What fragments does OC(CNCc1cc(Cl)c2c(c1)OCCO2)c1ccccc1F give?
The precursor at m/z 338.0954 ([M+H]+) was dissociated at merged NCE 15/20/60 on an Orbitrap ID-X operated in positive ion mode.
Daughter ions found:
91.0542;0.136 127.0310;0.028 138.9946;0.025 155.0259;0.149 157.0052;0.176 165.0105;0.071 183.0207;1.000 338.0951;0.072
